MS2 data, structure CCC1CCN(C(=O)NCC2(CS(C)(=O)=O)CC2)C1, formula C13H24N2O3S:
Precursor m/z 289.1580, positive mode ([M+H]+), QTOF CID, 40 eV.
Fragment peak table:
# dominant (30-100%)
126.0922 [C7H12NO+]	83.0859 [C6H11+]	100.1126 [C6H14N+]	98.0968 [C6H12N+]
# intermediate (5-30%)
143.1186 [C7H15N2O+]	84.0811 [C5H10N+]	97.0651 [C6H9O+]	83.0495 [C5H7O+]
# minor (0-5%)
81.0706 [C6H9+]	84.0447 [C4H6NO+]
